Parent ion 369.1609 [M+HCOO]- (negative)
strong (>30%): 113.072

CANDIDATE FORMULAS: C13H18F2N8 (+1.4 ppm), C15H24N4O2S (+2.2 ppm), C7H20F4N8O2 (-5.7 ppm), C17H22F2N2O2 (-6.9 ppm); 32 CHNOPSFCl formulas within 10 ppm
FORMULA: C15H24N4O2S
GROUPS: amide, urea, thiazole
SMILES: CC(C)(C)c1csc(CCNC(=O)NCC(=O)NC2CC2)n1
INSTRUMENT: Bruker timsTOF Pro 2
COLLISION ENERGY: 40 eV
CCS: 195.2
